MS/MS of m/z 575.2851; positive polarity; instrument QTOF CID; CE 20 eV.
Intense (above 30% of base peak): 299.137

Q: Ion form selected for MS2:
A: [2M+Na]+
Q: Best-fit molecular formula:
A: C15H20N2O3
Q: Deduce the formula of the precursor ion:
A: C30H40N4NaO6+
Q: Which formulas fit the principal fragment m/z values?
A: 299.137 C15H20N2NaO3+
